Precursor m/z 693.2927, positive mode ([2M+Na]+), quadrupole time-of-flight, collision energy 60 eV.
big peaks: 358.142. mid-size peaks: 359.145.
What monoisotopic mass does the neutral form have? 335.1521. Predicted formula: C21H21NO3. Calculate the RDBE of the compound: 12.
